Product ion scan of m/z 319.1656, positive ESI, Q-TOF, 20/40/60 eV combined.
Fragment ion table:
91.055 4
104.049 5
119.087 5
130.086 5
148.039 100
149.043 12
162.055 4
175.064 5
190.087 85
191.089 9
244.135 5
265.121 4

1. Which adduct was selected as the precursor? [M+H]+
2. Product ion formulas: 190.087 C11H12NO2+, 175.064 C10H9NO2+, 148.039 C8H6NO2+
3. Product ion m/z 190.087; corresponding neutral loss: C6H11NO2
4. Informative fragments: 91.055 = benzyl/tropylium
5. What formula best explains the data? C17H22N2O4
6. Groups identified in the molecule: amide, benzene ring
7. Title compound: 2-(cyclopropylmethoxy)-N-[2-methyl-1-(2-oxo-2,3-dihydro-1,3-benzoxazol-6-yl)propyl]acetamide
8. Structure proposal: CC(C)C(NC(=O)COCC1CC1)c1ccc2[nH]c(=O)oc2c1
